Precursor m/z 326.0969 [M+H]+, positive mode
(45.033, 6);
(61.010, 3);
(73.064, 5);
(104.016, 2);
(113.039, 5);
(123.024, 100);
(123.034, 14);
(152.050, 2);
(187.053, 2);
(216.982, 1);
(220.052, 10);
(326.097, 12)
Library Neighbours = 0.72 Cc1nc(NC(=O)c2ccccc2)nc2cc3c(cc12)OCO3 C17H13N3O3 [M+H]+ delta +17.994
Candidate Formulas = C14H16FN3O3S (-0.1 ppm), C9H19F3NO6P (-1.8 ppm), C11H17F2N3O4S (-3.6 ppm), C7H19ClF2N5O3P (+4.3 ppm); 33 CHNOPSFCl formulas within 5 ppm
Formula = C14H16FN3O3S
Fragments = 220.052 C10H7FN3O2+, 123.024 C7H4FO+, 73.064 C4H9O+, 45.033 C2H5O+
Smiles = CCOCCSc1nnc(CNC(=O)c2ccc(F)cc2)o1
Instrument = Orbitrap ID-X
Collision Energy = merged NCE 20/30/60
